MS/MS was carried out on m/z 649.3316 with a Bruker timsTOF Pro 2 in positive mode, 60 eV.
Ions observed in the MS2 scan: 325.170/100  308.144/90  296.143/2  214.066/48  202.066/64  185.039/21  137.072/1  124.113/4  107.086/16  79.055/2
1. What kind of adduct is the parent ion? [2M+H]+
2. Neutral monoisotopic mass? 324.1620
3. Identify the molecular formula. C15H24N4O2S
4. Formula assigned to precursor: C30H49N8O4S2+
5. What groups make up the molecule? primary amine, sulfonamide, piperidine, imidazole
6. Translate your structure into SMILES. NCC12CCC(CC1)CN2S(=O)(=O)c1cn2c(n1)CCCC2
